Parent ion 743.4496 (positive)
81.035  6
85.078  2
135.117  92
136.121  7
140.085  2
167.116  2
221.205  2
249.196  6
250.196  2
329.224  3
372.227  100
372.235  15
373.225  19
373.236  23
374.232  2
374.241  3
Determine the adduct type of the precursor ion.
[2M+H]+
What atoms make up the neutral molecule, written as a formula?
C21H29N3O3
Annotate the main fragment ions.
372.227 C21H30N3O3+; 249.196 C15H25N2O+; 135.117 C10H15+; 81.035 C5H5O+
Give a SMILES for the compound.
O=C(NCc1ccco1)N1CCN(C(=O)C23CC4CC(CC(C4)C2)C3)CC1
Which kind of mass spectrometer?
Bruker timsTOF Pro 2
CE:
20/40/60 eV combined
CCS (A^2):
275.1
